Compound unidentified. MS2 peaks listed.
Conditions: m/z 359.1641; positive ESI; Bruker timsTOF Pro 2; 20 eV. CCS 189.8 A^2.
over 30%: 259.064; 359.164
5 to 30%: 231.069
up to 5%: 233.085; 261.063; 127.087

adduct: [M+H]+
formula: C19H23ClN4O
smiles: C1(c2c(C(=O)N3CCC(CN)C3)cnn2-c2ccc(C)c(Cl)c2)CC1
